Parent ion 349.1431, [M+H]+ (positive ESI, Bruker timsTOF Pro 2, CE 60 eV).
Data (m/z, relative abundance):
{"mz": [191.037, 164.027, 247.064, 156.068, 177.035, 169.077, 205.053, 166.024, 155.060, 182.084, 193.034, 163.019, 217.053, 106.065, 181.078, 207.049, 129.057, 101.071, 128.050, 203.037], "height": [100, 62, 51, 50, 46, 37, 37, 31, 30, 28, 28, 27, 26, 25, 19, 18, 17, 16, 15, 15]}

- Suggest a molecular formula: C17H21ClN4O2
- Equivalents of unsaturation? 9
- Which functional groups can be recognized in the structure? amide, tertiary amine, aniline nitrogen, benzene ring, pyridine, morpholine, aryl chloride
- Structure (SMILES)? CN(CC(N)=O)CC1CN(c2ccnc3cc(Cl)ccc23)CCO1
- What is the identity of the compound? 2-({[4-(7-chloroquinolin-4-yl)morpholin-2-yl]methyl}(methyl)amino)acetamide
